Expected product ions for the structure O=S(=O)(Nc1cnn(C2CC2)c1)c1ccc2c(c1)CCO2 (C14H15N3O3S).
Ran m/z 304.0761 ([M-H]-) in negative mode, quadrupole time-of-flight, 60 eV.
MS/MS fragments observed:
over 30%:
119.0500 [C8H7O-],183.0124 [C8H7O3S-]
5 to 30%:
63.9625 [O2S-],94.0414 [C4H4N3-],135.0454
up to 5%:
92.0258 [C4H2N3-],93.0346 [C6H5O-],107.0489 [C7H7O-],134.0362
CCS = 173.7
